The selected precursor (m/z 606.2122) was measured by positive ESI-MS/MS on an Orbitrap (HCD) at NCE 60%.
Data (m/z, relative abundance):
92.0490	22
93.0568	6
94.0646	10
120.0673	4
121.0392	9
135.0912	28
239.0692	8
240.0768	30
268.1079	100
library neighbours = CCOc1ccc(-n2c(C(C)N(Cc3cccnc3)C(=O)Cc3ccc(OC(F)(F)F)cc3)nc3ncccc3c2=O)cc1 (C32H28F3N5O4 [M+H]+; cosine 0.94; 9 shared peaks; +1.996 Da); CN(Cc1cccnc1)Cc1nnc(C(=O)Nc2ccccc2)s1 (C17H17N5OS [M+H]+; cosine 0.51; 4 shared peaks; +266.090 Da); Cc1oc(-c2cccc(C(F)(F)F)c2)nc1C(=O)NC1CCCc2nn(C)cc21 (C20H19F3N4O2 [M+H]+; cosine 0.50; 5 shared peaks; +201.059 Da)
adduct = [M+H]+
candidate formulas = C32H27F4N5O3 (-0.1 ppm), C25H36FN3O11S (-0.9 ppm), C40H29ClFN3 (+2.5 ppm); 334 CHNOPSFCl formulas within 5 ppm
formula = C32H27F4N5O3
groups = amide, benzene ring, pyridine, pyrimidine, trifluoromethyl, aryl fluoride
smiles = CCOc1ccc(-n2c(C(C)N(Cc3cccnc3)C(=O)Cc3ccc(F)c(C(F)(F)F)c3)nc3ncccc3c2=O)cc1
